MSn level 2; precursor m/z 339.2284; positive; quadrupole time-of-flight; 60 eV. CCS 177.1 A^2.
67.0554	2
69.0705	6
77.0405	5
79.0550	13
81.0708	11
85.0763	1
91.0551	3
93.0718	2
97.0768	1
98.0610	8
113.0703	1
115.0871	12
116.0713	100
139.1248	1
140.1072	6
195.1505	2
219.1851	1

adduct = [M+H]+
candidate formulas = C11H30N8O2S (-0.4 ppm), C18H30N2O4 (+1.7 ppm), C17H35ClO4 (-3.7 ppm), C18H33ClF2O (+6.9 ppm); 23 CHNOPSFCl formulas within 10 ppm
formula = C18H30N2O4
fragments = 116.0713 C5H10NO2+, 115.0871 C5H11N2O+, 79.0550 C6H7+
name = 2-methoxy-1-[10-(3-methylcyclobutanecarbonyl)-3-oxa-7,10-diazaspiro[5.6]dodecan-7-yl]ethan-1-one
smiles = C12(CCOCC1)CCN(C(=O)C1CC(C)C1)CCN2C(=O)COC
